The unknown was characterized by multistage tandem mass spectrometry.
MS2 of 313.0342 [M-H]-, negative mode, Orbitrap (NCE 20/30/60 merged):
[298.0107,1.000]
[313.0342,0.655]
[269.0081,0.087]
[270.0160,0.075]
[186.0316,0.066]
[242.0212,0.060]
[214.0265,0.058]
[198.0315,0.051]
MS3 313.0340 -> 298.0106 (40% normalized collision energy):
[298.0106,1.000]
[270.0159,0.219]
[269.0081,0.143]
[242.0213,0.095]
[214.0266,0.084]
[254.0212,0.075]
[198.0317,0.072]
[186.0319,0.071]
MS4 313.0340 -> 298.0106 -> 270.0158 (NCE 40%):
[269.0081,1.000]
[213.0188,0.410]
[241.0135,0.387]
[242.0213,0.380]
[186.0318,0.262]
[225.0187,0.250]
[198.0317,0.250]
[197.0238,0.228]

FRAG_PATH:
C16H9O7- -(CH3)-> C15H6O7- -(CO)-> C14H6O6-
- Elemental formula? C16H10O7
- Compound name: Wedelolactone
- Inferred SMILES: COc1cc(O)c2c(c1)oc(=O)c1c3cc(O)c(O)cc3oc21
- Which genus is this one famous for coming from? Eclipta
